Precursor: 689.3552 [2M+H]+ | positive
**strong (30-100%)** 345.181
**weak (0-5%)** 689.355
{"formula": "C19H24N2O4", "fragments": "345.181 C19H25N2O4+", "groups": "carboxylic acid; amide; lactam; benzene ring; piperidine", "smiles": "N1(C(=O)c2ccc(N3CCCC3=O)cc2)CCCCC1CCC(=O)O", "name": "3-{1-[4-(2-oxopyrrolidin-1-yl)benzoyl]piperidin-2-yl}propanoic acid", "instrument": "Bruker timsTOF Pro 2", "collision_energy": "20 eV", "ccs": "257.2"}
